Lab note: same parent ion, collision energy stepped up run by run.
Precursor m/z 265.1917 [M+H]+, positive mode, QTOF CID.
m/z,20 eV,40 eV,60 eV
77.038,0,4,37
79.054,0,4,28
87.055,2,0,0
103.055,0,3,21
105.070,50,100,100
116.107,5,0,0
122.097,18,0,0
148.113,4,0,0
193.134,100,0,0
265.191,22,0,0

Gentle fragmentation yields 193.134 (C11H17N2O+) as the main ion, while stronger fragmentation makes 105.070 (C8H9+) the main ion.
1. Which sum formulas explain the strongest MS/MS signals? 193.134 C11H17N2O+, 122.097 C8H12N+, 105.070 C8H9+, 103.055 C8H7+, 79.054 C6H7+, 77.038 C6H5+
2. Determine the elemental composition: C15H24N2O2
3. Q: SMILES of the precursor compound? O=C(CN(C)C(C)(C)CO)NCc1ccccc1C
